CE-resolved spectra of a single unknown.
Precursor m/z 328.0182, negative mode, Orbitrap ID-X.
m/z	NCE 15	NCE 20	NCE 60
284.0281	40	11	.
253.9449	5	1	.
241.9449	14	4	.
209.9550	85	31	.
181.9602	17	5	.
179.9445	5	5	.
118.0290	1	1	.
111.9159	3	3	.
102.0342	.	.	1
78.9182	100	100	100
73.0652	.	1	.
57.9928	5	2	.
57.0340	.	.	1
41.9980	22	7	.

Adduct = [M-H]-
Formula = C13H16BrNO4
Smiles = c1cc(Br)ccc1C(NC(=O)OC(C)(C)C)C(=O)O
